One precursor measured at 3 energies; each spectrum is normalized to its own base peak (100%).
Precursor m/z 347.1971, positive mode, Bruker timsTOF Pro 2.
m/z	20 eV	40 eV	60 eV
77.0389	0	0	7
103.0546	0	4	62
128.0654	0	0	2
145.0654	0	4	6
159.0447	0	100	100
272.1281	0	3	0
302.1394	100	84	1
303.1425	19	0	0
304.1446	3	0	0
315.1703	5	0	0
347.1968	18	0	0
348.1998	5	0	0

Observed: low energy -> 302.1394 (C17H20NO4+) base peak; high energy -> 159.0447 (C10H7O2+) base peak.
1. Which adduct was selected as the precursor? [M+H]+
2. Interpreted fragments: 302.1394 C17H20NO4+, 159.0447 C10H7O2+, 103.0546 C8H7+
3. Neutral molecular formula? C19H26N2O4
4. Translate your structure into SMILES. COCC1(CN(C)C)COCCN1C(=O)c1cc2c(C)cccc2o1
